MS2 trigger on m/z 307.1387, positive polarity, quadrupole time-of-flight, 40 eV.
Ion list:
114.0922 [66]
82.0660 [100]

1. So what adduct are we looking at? [M+H]+
2. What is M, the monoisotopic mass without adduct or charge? 306.1304
3. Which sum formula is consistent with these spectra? C12H17F3N4O2
4. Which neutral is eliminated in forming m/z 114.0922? C6H6F3N3O
5. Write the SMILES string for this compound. COC1CC(C(=O)Nc2cnn(CC(F)(F)F)c2)N(C)C1
